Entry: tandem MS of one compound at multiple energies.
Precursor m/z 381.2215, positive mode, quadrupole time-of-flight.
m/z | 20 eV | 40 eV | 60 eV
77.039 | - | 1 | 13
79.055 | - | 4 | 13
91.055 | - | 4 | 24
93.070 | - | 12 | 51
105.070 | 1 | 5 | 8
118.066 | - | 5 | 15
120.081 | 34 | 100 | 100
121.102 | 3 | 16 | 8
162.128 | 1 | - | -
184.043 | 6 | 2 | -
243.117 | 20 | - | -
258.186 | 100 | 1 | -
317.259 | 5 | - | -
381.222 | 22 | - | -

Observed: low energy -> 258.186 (C17H24NO+) base peak; high energy -> 120.081 (C8H10N+) base peak.
Q: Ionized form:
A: [M+H]+
Q: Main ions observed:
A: 258.186 C17H24NO+, 121.102 C9H13+, 120.081 C8H10N+, 118.066 C8H8N+, 93.070 C7H9+, 91.055 C7H7+, 79.055 C6H7+, 77.039 C6H5+
Q: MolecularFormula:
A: C20H32N2O3S
Q: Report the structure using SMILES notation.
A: c1ccc(CS(=O)(=O)NC(C)C)c(CNC(=O)CCC2CCCCC2)c1
